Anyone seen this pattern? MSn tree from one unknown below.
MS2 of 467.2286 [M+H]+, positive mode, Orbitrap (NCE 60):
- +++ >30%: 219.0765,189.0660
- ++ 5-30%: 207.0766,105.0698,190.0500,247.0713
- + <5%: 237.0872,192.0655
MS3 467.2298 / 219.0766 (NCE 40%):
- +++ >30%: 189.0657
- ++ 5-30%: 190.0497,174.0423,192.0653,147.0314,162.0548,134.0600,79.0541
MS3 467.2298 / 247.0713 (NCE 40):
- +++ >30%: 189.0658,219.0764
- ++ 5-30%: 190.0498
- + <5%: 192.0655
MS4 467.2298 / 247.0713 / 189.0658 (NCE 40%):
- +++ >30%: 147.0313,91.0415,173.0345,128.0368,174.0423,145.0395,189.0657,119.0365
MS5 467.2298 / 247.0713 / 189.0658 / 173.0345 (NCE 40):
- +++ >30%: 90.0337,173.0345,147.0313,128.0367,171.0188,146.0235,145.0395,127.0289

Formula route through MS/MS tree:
C25H31N4O5+, minus C14H20N2O2 gives C11H11N2O3+
C25H31N4O5+, minus C13H20N2O gives C12H11N2O4+, minus C2H2O2 gives C10H9N2O2+, minus CH4 gives C9H5N2O2+
{"formula": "C25H30N4O5", "class": "Carboxylic acids and derivatives / Amino acids, peptides, and analogues", "smiles": "COc1cc2ncn(CC(=O)NC(C(=O)NCCc3ccccc3)C(C)C)c(=O)c2cc1OC"}
